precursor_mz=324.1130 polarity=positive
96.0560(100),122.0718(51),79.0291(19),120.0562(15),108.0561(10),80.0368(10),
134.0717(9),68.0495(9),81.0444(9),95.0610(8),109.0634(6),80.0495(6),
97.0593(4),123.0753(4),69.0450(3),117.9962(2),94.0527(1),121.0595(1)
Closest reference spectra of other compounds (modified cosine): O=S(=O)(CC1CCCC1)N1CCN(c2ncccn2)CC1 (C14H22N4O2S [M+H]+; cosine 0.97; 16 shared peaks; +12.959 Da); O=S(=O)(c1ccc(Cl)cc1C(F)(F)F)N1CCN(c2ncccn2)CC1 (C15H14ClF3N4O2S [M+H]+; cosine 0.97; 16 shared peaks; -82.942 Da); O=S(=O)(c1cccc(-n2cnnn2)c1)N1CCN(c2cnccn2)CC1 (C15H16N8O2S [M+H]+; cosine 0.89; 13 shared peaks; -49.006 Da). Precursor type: [M+H]+. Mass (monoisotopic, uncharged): 323.1052. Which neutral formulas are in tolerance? C13H23ClNO4P (+1.2 ppm), C13H17N5O3S (+1.6 ppm), C12H19ClF5NO (-5.6 ppm); 56 CHNOPSFCl formulas within 10 ppm. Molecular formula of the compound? C13H17N5O3S. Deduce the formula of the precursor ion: C13H18N5O3S+. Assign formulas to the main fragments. 134.0717 C7H8N3+; 122.0718 C6H8N3+; 120.0562 C6H6N3+; 108.0561 C5H6N3+; 96.0560 C4H6N3+; 80.0368 C4H4N2+; 79.0291 C4H3N2+; 68.0495 C4H6N+. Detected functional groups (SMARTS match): sulfonamide; piperazine; pyrimidine. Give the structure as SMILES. Cc1noc(C)c1S(=O)(=O)N1CCN(c2ncccn2)CC1. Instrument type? Bruker timsTOF Pro 2. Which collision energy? 60 eV. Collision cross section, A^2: 168.7.
